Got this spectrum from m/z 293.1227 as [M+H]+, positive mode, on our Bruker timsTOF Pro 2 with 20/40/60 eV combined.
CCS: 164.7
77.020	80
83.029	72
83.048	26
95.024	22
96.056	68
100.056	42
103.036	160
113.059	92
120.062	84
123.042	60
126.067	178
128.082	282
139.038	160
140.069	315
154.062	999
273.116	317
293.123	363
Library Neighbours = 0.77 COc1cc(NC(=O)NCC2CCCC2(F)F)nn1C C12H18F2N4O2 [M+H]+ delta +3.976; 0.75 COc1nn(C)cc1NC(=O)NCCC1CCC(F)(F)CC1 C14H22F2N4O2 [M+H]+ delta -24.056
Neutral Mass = 292.1147
Formula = C11H15F3N4O2
Fragments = 273.116 C11H15F2N4O2+; 154.062 C6H8N3O2+; 140.069 C5H9F3N+; 128.082 C5H10N3O+; 120.062 C5H8F2N+; 103.036 C5H5F2+; 83.029 C5H4F+; 77.020 C3H3F2+
Smiles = COc1nn(C)cc1NC(=O)NCC1CC1C(F)(F)F
